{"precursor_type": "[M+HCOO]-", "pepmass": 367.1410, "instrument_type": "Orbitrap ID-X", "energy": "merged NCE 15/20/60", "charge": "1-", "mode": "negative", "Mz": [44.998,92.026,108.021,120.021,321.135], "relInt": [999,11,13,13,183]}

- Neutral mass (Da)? 322.1430
- Possible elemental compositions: C18H18N4O2 (-0.6 ppm), C9H20FN8O2P (-0.9 ppm), C10H22N6O4S (+1.5 ppm), C12H24Cl2N6 (-3.6 ppm); 21 CHNOPSFCl formulas within 5 ppm
- What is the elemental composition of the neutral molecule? C18H18N4O2
- Suggested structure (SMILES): COc1ccc(C(=O)NCc2cncc(-c3cnn(C)c3)c2)cc1
